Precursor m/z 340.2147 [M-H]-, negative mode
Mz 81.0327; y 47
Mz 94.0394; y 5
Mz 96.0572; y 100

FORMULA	C19H27N5O
FRAGMENTS	96.0572 C4H6N3-; 94.0394 C4H4N3-
GROUPS	urea; benzene ring
SMILES	CCc1nncn1CCNC(=O)NC(C)c1ccc2c(c1)CCCC2
INSTRUMENT	Bruker timsTOF Pro 2
COLLISION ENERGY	60 eV
CCS	192.6
